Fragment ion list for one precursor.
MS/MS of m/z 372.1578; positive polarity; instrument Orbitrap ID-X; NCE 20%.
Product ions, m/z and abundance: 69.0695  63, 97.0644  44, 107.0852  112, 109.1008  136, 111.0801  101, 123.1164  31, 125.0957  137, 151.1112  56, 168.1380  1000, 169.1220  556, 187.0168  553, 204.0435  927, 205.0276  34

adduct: [M+H]+
neutral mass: 371.1515
precursor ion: C16H26N3O5S+
fragments: 204.0435 C6H10N3O3S+; 169.1220 C10H17O2+; 168.1380 C10H18NO+
formula: C16H25N3O5S
rdbe: 6
groups: amide; sulfonamide; pyrazole
smiles: CC(C)C1CC(CC(=O)NS(=O)(=O)c2cnn3c2OCCC3)CCO1
